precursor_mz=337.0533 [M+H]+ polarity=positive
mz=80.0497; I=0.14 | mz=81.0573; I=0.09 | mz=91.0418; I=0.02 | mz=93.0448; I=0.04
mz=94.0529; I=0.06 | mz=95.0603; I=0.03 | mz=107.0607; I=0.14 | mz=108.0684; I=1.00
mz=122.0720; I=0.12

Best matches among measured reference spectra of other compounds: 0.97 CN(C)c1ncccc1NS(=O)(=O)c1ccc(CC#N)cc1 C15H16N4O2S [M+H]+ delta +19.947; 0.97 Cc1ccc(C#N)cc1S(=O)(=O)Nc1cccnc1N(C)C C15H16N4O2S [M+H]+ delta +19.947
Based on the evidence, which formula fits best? C14H13ClN4O2S
Identify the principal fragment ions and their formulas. 122.0720 C6H8N3+; 108.0684 C6H8N2+; 107.0607 C6H7N2+; 94.0529 C5H6N2+; 80.0497 C5H6N+
Structure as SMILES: CN(C)c1ncccc1NS(=O)(=O)c1ccc(C#N)cc1Cl
Instrument: Bruker timsTOF Pro 2
CE: 60 eV
